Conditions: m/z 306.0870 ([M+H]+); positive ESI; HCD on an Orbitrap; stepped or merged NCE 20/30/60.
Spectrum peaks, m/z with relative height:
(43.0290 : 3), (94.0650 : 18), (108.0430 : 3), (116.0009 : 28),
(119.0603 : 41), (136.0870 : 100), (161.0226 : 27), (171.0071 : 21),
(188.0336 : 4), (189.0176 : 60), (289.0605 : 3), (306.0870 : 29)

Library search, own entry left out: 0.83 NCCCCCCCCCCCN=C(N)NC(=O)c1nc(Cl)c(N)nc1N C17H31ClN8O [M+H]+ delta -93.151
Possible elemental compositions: C15H13F2N3S (-0.3 ppm), C13H15F3NO2P (+1.6 ppm), C12H12ClN7O (+1.8 ppm), C11H22Cl2FNOS (+4.6 ppm); 29 CHNOPSFCl formulas within 5 ppm
Formula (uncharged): C12H12ClN7O
Annotated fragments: 289.0605 C12H10ClN6O+; 171.0071 C5H4ClN4O+; 136.0870 C7H10N3+; 119.0603 C7H7N2+; 94.0650 C6H8N+
In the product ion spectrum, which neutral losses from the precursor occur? H3N (ammonia) to 289.0605
Identify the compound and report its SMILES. NC(=NC(=O)c1nc(Cl)c(N)nc1N)Nc1ccccc1
